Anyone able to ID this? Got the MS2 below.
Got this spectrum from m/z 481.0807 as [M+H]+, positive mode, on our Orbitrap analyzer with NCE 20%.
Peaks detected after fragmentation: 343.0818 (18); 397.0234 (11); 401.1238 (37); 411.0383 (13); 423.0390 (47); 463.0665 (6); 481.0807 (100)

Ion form [M+H]+; neutral M computed as 481.0807 - 1.0073 = 480.0734.
255 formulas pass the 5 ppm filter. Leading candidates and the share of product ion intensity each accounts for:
C14H20N6O9S2 +0.2 ppm, 96%
C17H23Cl2N4O6P +0.4 ppm, 96%
C21H20O11S +1.6 ppm, 96%
Parsimony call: C21H20O11S (+1.6 ppm, RDBE 12) beats C14H20N6O9S2, which covers the fragments equally but needs more heteroatom kinds.
Subformula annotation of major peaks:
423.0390 C18H15O10S+, loss of C3H6O
411.0383 C17H15O10S+, loss of C4H6O
401.1238 C21H21O8+, loss of sulfur trioxide (O3S)
397.0234 C16H13O10S+, loss of C5H8O
343.0818 C18H15O7+, loss of C3H6O4S
Suggested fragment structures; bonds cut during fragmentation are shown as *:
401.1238 *Oc1ccc2oc3c(OC)c4c(c(O)c3c(=O)c2c1OC)C1CCCC(C)(O4)O1
Formula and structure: C21H20O11S; COc1c2c(c(O)c3c(=O)c4c(OC)c(OS(=O)(=O)O)ccc4oc13)C1CCCC(C)(O2)O1
